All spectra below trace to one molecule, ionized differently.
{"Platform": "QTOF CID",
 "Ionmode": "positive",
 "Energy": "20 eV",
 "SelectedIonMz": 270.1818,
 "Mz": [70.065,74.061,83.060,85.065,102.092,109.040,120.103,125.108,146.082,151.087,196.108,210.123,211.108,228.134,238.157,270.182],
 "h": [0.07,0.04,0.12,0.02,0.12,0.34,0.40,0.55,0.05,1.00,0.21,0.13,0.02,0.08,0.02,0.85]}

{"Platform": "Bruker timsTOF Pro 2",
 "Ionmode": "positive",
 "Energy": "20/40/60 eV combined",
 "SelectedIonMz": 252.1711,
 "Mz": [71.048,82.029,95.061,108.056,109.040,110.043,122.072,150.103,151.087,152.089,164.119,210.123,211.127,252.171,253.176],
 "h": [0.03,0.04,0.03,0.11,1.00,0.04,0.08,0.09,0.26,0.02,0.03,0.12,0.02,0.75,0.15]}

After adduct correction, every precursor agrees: 269.1745 from 270.1818 as [M+H]+; 269.1744 from 252.1711 as [M+H-H2O]+.
{"formula": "C13H23N3O3", "fragments": "from the [M+H]+ precursor, 196.108 C9H14N3O2+; 151.087 C8H11N2O+; 125.108 C7H13N2+; 120.103 C5H14NO2+; 109.040 C5H5N2O+", "smiles": "COCCC(CO)NC(=O)c1cnn(C(C)C)c1C"}
